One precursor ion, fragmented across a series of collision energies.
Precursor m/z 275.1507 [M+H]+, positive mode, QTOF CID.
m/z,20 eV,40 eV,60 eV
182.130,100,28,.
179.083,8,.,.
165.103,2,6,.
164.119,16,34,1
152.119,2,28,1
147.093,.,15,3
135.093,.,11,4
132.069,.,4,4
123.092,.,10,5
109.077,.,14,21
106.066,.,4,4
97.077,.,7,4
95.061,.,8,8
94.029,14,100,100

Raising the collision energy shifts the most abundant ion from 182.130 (C9H16N3O+) to 94.029 (C5H4NO+).
From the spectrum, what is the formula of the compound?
C14H18N4O2
Write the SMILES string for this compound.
Cc1c(C2OCCC2NC(=O)c2cc[nH]c2)cnn1C
Structure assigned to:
N-[(2R,3S)-2-(1,5-dimethyl-1H-pyrazol-4-yl)oxolan-3-yl]-1H-pyrrole-3-carboxamide
